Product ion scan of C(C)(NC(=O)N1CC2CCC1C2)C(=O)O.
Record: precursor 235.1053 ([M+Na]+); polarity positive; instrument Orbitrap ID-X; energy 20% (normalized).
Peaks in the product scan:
98.0960 18
120.0780 35
138.0159 91
235.1053 100
